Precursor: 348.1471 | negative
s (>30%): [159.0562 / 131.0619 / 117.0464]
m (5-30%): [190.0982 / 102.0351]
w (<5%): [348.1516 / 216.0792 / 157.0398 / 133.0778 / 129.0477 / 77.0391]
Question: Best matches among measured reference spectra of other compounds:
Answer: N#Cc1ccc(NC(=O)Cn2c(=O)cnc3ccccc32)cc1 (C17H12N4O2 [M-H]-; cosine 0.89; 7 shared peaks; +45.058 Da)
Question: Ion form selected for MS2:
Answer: [M-H]-
Question: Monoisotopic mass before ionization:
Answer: 349.1539
Question: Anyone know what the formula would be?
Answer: C19H19N5O2
Question: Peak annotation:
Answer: 159.0562 C9H7N2O-, 131.0619 C8H7N2-, 117.0464 C7H5N2-
Question: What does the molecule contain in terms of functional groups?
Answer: amide; urea; benzene ring; pyrazole
Question: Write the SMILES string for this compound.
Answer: O=C(Cn1ncc2ccccc21)Nc1cccc(N2CCCNC2=O)c1
Question: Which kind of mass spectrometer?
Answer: Bruker timsTOF Pro 2
Question: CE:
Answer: 40 eV
Question: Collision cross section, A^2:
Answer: 192.3
